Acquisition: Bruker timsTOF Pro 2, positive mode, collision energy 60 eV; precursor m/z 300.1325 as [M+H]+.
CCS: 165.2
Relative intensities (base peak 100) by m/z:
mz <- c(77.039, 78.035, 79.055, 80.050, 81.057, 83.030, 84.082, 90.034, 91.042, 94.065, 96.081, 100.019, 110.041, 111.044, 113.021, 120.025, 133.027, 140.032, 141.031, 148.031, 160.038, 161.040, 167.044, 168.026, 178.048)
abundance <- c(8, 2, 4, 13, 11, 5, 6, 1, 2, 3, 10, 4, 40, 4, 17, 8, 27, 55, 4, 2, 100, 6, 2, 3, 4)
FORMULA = C14H16F3N3O
SMILES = NC1CC12CC(NC(=O)Cc1cccc(C(F)(F)F)n1)C2
